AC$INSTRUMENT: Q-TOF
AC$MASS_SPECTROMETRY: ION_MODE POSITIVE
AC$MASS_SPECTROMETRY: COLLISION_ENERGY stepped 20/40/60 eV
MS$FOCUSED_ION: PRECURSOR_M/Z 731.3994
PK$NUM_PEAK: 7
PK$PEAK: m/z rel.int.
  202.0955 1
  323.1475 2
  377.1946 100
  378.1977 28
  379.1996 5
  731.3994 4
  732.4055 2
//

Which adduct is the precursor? [2M+Na]+
Which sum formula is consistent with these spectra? C20H26N4O2
2D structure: CCc1[nH]ccc1C(=O)N1CC2CCCC2(c2nc(CC3CC3)no2)C1
